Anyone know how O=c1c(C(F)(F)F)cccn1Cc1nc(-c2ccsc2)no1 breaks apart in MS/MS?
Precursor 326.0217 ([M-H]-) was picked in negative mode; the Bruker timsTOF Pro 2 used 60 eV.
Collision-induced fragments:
74.0036 = 10 <C5N-> / 94.0094 = 31 / 94.9922 = 8 / 114.0162 = 26 <C5H2F2N-> / 122.0046 = 9 <C6HFNO-> / 142.0112 = 64 <C6H2F2NO-> / 162.0167 = 100 <C6H3F3NO-> / 163.0153 = 2
